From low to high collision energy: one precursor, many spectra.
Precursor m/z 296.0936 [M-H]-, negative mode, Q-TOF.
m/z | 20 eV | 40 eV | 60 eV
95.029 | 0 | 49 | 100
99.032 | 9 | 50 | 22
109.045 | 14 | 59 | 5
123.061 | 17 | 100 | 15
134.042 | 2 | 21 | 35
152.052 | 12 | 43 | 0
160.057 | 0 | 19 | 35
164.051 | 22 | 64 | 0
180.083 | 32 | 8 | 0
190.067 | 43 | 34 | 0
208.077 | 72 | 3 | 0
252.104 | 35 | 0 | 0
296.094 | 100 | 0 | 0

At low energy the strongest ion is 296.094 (C14H15FNO5-), but at high energy 95.029 (C6H4F-) outgrows it.
fragments: 252.104 C13H15FNO3-; 208.077 C11H11FNO2-; 190.067 C11H9FNO-; 180.083 C10H11FNO-; 160.057 C10H7FN-; 152.052 C8H7FNO-; 134.042 C8H5FN-; 123.061 C8H8F-
formula: C14H16FNO5
smiles: O=C(O)CN(Cc1ccc(F)cc1)C(=O)C1COCCO1
